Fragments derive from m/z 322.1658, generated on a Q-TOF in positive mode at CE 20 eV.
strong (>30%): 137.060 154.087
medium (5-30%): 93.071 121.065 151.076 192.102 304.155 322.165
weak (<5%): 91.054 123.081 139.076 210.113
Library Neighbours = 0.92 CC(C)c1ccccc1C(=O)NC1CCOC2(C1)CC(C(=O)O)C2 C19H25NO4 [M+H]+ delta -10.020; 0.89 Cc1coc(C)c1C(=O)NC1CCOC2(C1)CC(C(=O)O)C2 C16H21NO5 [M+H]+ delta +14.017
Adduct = [M+H]+
Neutral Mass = 321.1576
Formula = C17H23NO5
Groups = carboxylic acid; amide; furan
Name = 8-[2-(propan-2-yl)furan-3-amido]-5-oxaspiro[3.5]nonane-2-carboxylic acid
Smiles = CC(C)c1occc1C(=O)NC1CCOC2(C1)CC(C(=O)O)C2
